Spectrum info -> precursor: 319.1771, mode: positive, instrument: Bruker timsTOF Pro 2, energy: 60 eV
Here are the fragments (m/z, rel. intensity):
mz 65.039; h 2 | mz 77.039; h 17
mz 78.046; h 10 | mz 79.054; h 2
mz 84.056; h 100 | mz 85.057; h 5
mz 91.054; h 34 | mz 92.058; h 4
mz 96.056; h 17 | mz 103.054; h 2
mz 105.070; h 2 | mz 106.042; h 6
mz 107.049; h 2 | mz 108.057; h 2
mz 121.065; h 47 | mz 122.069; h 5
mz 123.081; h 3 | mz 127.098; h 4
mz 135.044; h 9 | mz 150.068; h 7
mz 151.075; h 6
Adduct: [M+H]+
Formula: C16H22N4O3
Smiles: COc1ccc(OC)c(CCC(=O)N(C)Cc2nc(C)n[nH]2)c1
